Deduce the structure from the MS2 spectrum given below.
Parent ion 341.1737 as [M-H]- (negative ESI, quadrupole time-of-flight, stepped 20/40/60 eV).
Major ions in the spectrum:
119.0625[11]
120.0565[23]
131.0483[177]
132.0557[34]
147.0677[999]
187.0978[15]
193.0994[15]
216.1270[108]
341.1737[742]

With [M-H]- as the ion type, we get M = 341.1737 + 1.0073 = 342.1810.
Formula: C17H22N6O2, +1.6 ppm, RDBE 10 (one of 46 candidates at 10 ppm).
Consistent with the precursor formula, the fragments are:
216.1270 C11H14N5-, loss of C6H7NO2
147.0677 C7H7N4-, loss of C10H14N2O2
132.0557 C7H6N3-, loss of C10H15N3O2
Best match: Cc1cn2nc(NC3CCN(C(=O)C4CCCC(=O)N4)C3)ccc2n1 [C17H22N6O2]
